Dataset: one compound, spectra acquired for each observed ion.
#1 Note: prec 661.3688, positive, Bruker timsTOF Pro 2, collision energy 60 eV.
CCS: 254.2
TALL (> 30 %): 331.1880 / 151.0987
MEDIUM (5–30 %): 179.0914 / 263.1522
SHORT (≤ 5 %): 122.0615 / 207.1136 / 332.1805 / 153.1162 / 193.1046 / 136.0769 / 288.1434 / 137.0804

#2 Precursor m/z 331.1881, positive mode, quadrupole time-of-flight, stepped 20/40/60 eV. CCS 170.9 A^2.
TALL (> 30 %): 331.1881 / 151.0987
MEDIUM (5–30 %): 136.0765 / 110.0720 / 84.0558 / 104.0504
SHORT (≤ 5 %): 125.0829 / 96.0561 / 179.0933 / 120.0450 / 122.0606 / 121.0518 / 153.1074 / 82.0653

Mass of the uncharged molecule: 330.1808 from 661.3688 as [2M+H]+, 330.1808 from 331.1881 as [M+H]+.
Formula	C16H22N6O2
Fragments	from the [2M+H]+ precursor, 331.1880 C16H23N6O2+, 207.1136 C11H15N2O2+, 179.0914 C8H11N4O+, 151.0987 C7H11N4+, 122.0615 C7H8NO+
Smiles	COc1ncccc1CCNC(=O)C1Cn2c(C)nnc2CN1C
Name	N-[2-(2-methoxypyridin-3-yl)ethyl]-3,7-dimethyl-5H,6H,7H,8H-[1,2,4]triazolo[4,3-a]pyrazine-6-carboxamide
